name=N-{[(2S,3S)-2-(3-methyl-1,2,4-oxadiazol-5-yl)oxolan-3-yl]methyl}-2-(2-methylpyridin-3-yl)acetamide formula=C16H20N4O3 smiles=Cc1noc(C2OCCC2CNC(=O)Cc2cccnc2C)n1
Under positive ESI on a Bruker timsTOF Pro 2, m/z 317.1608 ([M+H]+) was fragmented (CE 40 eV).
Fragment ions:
faint [≤ 5 %]: [69.0452 [C3H5N2+]	77.0390 [C6H5+]	100.0761 [C5H10NO+]	128.0709 [C6H10NO2+]	191.1186 [C11H15N2O+]	205.0984 [C11H13N2O2+]	233.1284 [C13H17N2O2+]	317.1618 [C16H21N4O3+]]
moderate [5–30 %]: [79.0544	133.0767 [C8H9N2+]	151.0872 [C8H11N2O+]	163.0869 [C9H11N2O+]	167.0818 [C8H11N2O2+]]
intense [> 30 %]: [83.0495 [C5H7O+]	106.0655 [C7H8N+]	134.0603 [C8H8NO+]]
CCS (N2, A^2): 168.9
